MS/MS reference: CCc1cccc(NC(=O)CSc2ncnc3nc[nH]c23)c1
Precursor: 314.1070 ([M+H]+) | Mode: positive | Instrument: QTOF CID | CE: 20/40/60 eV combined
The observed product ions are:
[119.0359 / 434 = C5H3N4+, 121.0515 / 51 = C5H5N4+, 125.0047 / 73, 138.0126 / 125, 165.0235 / 1000 = C6H5N4S+, 193.0185 / 963 = C7H5N4OS+, 195.0154 / 56]
Ion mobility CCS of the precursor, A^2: 175.3
